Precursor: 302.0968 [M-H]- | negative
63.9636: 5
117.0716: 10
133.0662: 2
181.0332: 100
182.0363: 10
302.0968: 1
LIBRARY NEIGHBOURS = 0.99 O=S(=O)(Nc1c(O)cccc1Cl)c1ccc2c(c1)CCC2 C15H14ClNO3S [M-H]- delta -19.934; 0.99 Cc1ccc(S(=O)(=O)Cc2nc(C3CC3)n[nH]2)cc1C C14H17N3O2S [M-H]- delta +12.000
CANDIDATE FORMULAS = C15H17N3O2S (-0.2 ppm), C10H17F4N3OS (+4.1 ppm), C16H18NO3P (+5.4 ppm); 45 CHNOPSFCl formulas within 10 ppm
FORMULA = C15H17N3O2S
FRAGMENTS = 181.0332 C9H9O2S-, 117.0716 C9H9-, 63.9636 O2S-
SMILES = O=S(=O)(Cc1nc(C2CC2)n[nH]1)c1ccc2c(c1)CCC2
INSTRUMENT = Bruker timsTOF Pro 2
COLLISION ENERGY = stepped 20/40/60 eV
CCS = 167.5
